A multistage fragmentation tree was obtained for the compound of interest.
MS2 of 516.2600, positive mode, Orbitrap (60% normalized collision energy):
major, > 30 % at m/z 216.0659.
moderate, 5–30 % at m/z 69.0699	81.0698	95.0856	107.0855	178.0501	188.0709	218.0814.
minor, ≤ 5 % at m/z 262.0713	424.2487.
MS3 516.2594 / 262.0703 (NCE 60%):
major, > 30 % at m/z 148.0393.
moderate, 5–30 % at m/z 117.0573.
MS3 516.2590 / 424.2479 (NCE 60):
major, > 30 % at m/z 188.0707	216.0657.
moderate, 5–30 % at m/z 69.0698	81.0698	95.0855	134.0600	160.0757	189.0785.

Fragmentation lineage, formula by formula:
C28H38NO8+, minus C15H26O3 gives C13H12NO5+
C28H38NO8+, minus C2H4O4 gives C26H34NO4+
Adduct: [M+H]+
Formula: C28H37NO8
Class: Carboxylic acids and derivatives / Amino acids, peptides, and analogues
Smiles: CC(C)=CCCC(C)=CCCC1(C)Oc2c(c(O)cc3c2CN(C(CCC(=O)O)C(=O)O)C3=O)CC1O
